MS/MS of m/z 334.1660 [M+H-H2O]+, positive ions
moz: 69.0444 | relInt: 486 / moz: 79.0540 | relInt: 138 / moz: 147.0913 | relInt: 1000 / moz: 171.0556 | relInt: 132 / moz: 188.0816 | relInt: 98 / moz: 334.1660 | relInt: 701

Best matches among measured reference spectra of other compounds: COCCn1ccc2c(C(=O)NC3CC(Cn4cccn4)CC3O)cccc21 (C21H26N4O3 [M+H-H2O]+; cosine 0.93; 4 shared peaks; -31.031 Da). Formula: C19H21N5O2. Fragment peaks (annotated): 147.0913 C9H11N2+, 79.0540 C6H7+, 69.0444 C3H5N2+. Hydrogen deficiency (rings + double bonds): 12. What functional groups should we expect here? amide, alcohol, benzene ring, pyrazole. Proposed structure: O=C(NC1CC(Cn2cccn2)CC1O)c1cccc(-c2ccn[nH]2)c1. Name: rac-N-[(1R,2R)-2-hydroxy-4-[(1H-pyrazol-1-yl)methyl]cyclopentyl]-3-(1H-pyrazol-3-yl)benzamide. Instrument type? Orbitrap ID-X. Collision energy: NCE 20.
